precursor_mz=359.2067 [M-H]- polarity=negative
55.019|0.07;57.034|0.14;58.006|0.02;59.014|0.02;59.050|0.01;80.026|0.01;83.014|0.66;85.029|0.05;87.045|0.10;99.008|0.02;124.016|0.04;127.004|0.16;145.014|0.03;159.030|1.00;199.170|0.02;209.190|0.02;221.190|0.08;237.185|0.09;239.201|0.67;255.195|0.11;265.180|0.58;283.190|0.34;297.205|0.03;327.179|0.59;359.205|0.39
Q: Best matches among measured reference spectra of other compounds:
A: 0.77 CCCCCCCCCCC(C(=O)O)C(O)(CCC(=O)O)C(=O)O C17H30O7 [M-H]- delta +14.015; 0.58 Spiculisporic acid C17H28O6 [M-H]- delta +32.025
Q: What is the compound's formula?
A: C18H32O7
Q: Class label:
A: Tricarboxylic acids and derivatives
Q: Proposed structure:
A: C(CCCC)CCCCCC(C(=O)O)C(O)(CCC(=O)OC)C(=O)O
Q: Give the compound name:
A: (2S,3S)-3-decyl-2-hydroxy-2-(3-methoxy-3-oxopropyl)butanedioic acid
Q: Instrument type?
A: Orbitrap ID-X
Q: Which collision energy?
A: merged NCE 20/30/60
